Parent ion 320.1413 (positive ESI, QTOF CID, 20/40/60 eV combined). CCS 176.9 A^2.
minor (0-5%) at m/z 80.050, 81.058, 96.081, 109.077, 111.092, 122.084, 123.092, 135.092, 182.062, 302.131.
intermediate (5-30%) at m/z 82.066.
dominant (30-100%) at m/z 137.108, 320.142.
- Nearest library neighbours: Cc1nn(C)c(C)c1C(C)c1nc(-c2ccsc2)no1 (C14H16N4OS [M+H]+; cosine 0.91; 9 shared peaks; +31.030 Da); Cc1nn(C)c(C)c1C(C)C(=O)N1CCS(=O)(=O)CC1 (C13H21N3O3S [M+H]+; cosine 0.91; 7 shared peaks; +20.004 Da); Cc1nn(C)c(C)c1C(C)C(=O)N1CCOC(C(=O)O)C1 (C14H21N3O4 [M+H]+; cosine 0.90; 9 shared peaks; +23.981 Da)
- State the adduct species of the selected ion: [M+H]+
- Which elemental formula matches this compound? C16H18FN3O3
- What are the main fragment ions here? 302.131 C16H17FN3O2+; 123.092 C7H11N2+; 111.092 C6H11N2+
- Characteristic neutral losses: H2O (water) to 302.131
- Functional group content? carboxylic acid; amide; benzene ring; pyrazole; aryl fluoride
- SMILES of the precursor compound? Cc1nn(C)c(C)c1C(C)C(=O)Nc1cc(C(=O)O)ccc1F
- Compound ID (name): 4-fluoro-3-[2-(1,3,5-trimethyl-1H-pyrazol-4-yl)propanamido]benzoic acid
